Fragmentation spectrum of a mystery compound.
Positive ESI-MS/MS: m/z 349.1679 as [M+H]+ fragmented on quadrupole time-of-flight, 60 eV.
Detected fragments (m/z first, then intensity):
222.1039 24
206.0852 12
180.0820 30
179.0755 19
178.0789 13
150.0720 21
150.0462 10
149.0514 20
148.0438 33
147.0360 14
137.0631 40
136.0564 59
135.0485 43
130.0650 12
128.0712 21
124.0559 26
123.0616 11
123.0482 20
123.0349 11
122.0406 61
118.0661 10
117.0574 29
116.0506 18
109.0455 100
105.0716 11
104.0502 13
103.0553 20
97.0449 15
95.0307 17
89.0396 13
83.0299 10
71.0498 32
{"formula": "C17H21FN4O3", "smiles": "NCC1CCOC1c1nc(-c2ccc(N3CCOCC3)c(F)c2)no1"}
